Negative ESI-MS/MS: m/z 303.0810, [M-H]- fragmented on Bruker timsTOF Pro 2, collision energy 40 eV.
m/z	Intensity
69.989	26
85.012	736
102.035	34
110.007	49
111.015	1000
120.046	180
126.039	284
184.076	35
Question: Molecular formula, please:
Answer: C15H16N2O3S
Question: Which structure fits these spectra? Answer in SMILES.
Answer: Cc1nc(C)c(CCNC(=O)c2cccc(C(=O)O)c2)s1
